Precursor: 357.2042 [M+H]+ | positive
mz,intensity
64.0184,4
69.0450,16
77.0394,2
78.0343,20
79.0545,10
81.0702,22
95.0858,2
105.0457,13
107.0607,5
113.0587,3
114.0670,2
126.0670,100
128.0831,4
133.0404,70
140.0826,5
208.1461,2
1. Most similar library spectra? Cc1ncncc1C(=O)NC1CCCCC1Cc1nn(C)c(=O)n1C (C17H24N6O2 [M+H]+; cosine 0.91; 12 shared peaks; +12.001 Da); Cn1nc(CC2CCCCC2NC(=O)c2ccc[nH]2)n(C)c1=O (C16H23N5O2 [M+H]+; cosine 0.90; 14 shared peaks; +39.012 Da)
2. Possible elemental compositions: C15H33FN2O2S2 (+0.5 ppm), C18H24N6O2 (+2.4 ppm), C17H29ClN4O2 (-2.8 ppm), C15H34ClN2O3P (-7.4 ppm), C16H34Cl2N2O2 (-7.9 ppm); 48 CHNOPSFCl formulas within 10 ppm
3. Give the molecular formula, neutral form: C18H24N6O2
4. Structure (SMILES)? Cn1c(C#N)ccc1C(=O)NC1CCCCC1Cc1nn(C)c(=O)n1C
5. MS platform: Bruker timsTOF Pro 2
6. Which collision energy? 60 eV
7. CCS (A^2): 192.3
